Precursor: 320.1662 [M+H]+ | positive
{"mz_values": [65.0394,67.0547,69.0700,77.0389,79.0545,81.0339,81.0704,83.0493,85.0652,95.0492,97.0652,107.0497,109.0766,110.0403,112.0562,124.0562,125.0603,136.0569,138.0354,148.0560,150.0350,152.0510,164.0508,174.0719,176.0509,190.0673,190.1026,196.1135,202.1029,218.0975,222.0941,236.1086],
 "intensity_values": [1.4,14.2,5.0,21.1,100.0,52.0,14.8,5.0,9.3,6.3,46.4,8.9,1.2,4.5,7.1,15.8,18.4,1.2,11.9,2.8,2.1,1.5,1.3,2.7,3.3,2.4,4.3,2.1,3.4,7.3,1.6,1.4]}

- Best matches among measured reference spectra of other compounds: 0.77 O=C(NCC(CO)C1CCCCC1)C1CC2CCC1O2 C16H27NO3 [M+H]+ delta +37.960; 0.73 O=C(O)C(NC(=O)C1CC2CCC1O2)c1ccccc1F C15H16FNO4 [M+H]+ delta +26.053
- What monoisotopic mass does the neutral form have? 319.1584
- Formula: C18H22FNO3
- Formula, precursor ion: C18H23FNO3+
- Note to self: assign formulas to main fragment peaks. 97.0652 C6H9O+, 81.0339 C5H5O+, 79.0545 C6H7+
- In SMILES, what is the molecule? O=C(C1CC2CCC1O2)N(c1cccc(F)c1)C1CCOCC1
- Exam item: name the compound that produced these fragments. (1S,2R,4R)-N-(3-fluorophenyl)-N-(oxan-4-yl)-7-oxabicyclo[2.2.1]heptane-2-carboxamide
- Instrument: Bruker timsTOF Pro 2
- CE: 40 eV
- CCS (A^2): 173.2
